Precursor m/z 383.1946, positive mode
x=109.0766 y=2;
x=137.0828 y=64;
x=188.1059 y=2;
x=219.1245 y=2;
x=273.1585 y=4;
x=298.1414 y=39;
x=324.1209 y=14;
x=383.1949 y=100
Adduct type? [M+H]+. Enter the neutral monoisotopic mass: 382.1866. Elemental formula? C18H22N8O2. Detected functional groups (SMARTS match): tertiary amine; urea; benzene ring. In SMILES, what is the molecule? CC(C)NC(=O)Nc1ccc(-c2noc(C3Cn4cnnc4CN3C)n2)cc1. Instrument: Bruker timsTOF Pro 2. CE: 20 eV. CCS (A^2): 206.0.
